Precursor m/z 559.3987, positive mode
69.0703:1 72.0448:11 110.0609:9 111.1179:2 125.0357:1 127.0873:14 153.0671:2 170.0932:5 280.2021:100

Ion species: [2M+H]+. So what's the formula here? C15H25N3O2. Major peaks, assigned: 280.2021 C15H26N3O2+, 170.0932 C7H12N3O2+, 127.0873 C6H11N2O+, 110.0609 C6H8NO+, 72.0448 C3H6NO+. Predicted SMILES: C(C)c1cc(CNC(=O)NC(C)C2CCCCC2)on1. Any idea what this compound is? 1-(1-cyclohexylethyl)-3-[(3-ethyl-1,2-oxazol-5-yl)methyl]urea. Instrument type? Bruker timsTOF Pro 2. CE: 20/40/60 eV combined. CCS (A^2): 242.0.
